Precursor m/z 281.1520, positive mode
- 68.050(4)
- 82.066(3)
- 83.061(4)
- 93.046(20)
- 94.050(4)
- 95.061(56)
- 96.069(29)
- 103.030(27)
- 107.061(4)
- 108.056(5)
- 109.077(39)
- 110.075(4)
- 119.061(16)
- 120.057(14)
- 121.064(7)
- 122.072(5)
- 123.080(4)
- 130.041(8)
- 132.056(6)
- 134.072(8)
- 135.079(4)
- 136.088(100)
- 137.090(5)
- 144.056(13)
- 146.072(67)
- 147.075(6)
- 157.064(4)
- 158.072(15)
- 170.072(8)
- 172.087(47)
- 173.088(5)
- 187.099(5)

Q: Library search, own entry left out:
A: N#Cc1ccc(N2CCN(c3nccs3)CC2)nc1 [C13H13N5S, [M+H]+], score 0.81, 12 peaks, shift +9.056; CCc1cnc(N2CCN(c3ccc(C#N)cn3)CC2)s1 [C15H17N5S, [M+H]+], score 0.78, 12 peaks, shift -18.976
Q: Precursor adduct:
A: [M+H]+
Q: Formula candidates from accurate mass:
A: C17H19F3 (+3.0 ppm), C15H16N6 (+3.9 ppm), C14H26ClFS (+6.9 ppm); 22 CHNOPSFCl formulas within 10 ppm
Q: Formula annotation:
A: C15H16N6
Q: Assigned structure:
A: C1CN(c2cccc(C#N)n2)CCN1c1nccnc1C
Q: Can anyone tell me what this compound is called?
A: 6-[4-(3-methylpyrazin-2-yl)piperazin-1-yl]pyridine-2-carbonitrile
Q: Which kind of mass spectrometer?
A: Bruker timsTOF Pro 2
Q: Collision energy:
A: 40 eV
Q: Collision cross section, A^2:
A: 157.7
